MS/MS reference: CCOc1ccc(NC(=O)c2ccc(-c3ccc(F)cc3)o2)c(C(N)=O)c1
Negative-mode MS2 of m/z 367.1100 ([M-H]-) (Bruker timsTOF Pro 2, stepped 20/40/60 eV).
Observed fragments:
- s [over 30%]: 176.023	205.062	320.060	367.110
- m [5 to 30%]: 132.033	161.041	338.071	349.100
Collision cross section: 192.5
